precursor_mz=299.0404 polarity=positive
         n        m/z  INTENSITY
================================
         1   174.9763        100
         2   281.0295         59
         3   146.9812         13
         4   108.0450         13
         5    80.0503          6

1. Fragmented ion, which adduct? [M+H]+
2. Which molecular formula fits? C13H9ClF2N2O2
3. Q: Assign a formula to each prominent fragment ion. 281.0295 C13H8ClF2N2O+; 174.9763 C7H2ClF2O+; 146.9812 C6H2ClF2+
4. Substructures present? amide, methoxy, benzene ring, pyridine, aryl fluoride, aryl chloride
5. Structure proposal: COc1ccncc1NC(=O)c1ccc(F)c(Cl)c1F
6. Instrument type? Bruker timsTOF Pro 2
7. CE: 40 eV
